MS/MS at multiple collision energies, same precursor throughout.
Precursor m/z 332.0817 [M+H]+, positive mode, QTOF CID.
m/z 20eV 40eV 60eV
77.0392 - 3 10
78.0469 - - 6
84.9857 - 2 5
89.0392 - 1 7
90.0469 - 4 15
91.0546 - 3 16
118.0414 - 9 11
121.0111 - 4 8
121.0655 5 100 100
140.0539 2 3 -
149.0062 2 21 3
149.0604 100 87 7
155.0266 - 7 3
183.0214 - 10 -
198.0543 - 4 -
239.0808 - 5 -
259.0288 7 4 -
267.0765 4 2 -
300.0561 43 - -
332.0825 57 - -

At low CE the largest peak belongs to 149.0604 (C9H9O2+); by high CE, 121.0655 (C8H9O+) is largest.
{"fragments": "300.0561 C13H10N5O2S+, 149.0604 C9H9O2+, 149.0062 C8H5OS+, 121.0655 C8H9O+, 91.0546 C7H7+, 90.0469 C7H6+, 77.0392 C6H5+", "formula": "C14H13N5O3S", "smiles": "c1(C(=O)OC)ccc(CSc2nnc3nc(O)c(C)nn23)cc1"}
